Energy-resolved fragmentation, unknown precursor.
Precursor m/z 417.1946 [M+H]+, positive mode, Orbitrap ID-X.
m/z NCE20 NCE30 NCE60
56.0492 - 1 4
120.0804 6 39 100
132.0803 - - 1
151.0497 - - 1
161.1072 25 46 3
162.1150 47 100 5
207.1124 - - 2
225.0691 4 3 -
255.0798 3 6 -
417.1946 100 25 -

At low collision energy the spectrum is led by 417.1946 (C21H29N4O3S+); at high energy, 120.0804 (C8H10N+) takes over.
FRAGMENTS: 162.1150 C10H14N2+, 161.1072 C10H13N2+, 120.0804 C8H10N+
FORMULA: C21H28N4O3S
NAME: 2-(2-METHYLPROPYL)-7-[(4-PHENYLPIPERAZIN-1-YL)SULFONYL]-1H,2H,3H,4H-PYRROLO[1,2-A]PYRAZIN-1-ONE
SMILES: c1c(S(=O)(=O)N2CCN(c3ccccc3)CC2)cn2c1C(=O)N(CC(C)C)CC2
